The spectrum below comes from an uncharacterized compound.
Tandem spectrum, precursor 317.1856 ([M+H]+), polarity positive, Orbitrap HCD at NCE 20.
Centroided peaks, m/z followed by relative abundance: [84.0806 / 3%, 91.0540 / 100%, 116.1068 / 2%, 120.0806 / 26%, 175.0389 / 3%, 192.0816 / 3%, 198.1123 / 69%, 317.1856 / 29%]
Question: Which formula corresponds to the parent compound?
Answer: C18H24N2O3
Question: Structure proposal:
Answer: O=C(C1CC(=O)N(Cc2ccccc2)C1)N1CCCC(OC)C1
